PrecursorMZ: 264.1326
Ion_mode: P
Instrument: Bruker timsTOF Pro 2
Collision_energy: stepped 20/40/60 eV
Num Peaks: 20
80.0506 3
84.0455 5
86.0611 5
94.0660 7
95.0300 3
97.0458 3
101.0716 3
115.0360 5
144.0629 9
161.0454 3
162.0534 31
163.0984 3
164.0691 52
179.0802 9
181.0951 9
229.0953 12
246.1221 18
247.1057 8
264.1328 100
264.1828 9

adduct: [M+H]+
formula: C11H16F3N3O
smiles: NC1(C(=O)NCC23CNCC2(C(F)(F)F)C3)CC1
